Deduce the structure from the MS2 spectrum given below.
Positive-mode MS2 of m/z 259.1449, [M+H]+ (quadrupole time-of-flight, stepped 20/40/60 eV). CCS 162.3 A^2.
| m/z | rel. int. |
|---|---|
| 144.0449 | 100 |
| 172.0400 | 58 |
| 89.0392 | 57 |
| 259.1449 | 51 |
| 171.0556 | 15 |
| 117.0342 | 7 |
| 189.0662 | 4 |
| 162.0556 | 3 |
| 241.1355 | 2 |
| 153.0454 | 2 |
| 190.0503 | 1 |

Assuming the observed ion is [M+H]+, M is 259.1449 - 1.0073 = 258.1376 Da.
We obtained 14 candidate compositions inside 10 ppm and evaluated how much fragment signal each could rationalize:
C7H20ClFN6O +2.0 ppm, 64%
C6H20FN6O2P +2.7 ppm, 99%
C15H18N2O2 +3.1 ppm, 98%
C8H15FN8O +9.1 ppm, 70%
Result: C15H18N2O2 (+3.1 ppm, RDBE 8). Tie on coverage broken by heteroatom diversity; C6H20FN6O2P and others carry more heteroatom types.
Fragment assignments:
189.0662 C10H9N2O2+, loss of C5H10
172.0400 C10H6NO2+, loss of C5H13N
171.0556 C10H7N2O+, loss of C5H12O
144.0449 C9H6NO+, loss of C6H13NO
Structure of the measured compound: N-(2,2-dimethylpropyl)-1-oxo-1,2-dihydroisoquinoline-3-carboxamide, C15H18N2O2, CC(C)(C)CNC(=O)c1cc2ccccc2c(=O)[nH]1.
